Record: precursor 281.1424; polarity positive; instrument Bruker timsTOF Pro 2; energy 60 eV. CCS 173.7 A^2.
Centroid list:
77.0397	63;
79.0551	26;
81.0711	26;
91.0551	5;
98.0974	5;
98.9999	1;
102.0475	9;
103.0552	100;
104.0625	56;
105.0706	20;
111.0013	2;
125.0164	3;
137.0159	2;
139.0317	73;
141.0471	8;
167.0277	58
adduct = [M+H]+
neutral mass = 280.1342
formula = C15H21ClN2O
groups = amide; primary amine; benzene ring; aryl chloride
smiles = Cc1cc(Cl)c(C(=O)NC2CCC(CN)C2)cc1C
